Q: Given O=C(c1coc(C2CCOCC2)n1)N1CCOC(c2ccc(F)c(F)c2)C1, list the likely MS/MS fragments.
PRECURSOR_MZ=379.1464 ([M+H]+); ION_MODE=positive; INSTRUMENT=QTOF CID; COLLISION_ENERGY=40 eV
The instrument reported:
above 30% of base peak | 180.0659 [C9H10NO3+]	182.0781 [C10H10F2N+]
5-30% | 150.0556	152.0711 [C8H10NO2+]	153.0503 [C9H7F2+]	165.0513 [C10H7F2+]	223.1085	224.0949
CCS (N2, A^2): 194.4
